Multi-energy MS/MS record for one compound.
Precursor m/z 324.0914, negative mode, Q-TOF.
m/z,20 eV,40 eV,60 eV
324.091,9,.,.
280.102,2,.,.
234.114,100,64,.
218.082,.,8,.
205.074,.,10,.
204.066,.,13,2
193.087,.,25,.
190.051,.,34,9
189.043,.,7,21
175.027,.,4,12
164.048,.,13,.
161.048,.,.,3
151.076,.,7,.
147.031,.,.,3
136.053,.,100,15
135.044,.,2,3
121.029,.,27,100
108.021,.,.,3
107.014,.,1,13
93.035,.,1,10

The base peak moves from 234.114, C13H16NO3-, at the lowest energy to 121.029, C7H5O2-, at the highest.
Question: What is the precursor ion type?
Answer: [M-H]-
Question: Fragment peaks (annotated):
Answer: 234.114 C13H16NO3-; 205.074 C11H11NO3-; 204.066 C11H10NO3-; 190.051 C10H8NO3-; 189.043 C10H7NO3-; 175.027 C9H5NO3-; 164.048 C9H8O3-; 136.053 C8H8O2-
Question: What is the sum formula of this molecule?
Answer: C15H19NO5S
Question: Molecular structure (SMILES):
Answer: CCOc1ccc(C(=O)NC2(C(=O)O)CCSC2)cc1OC
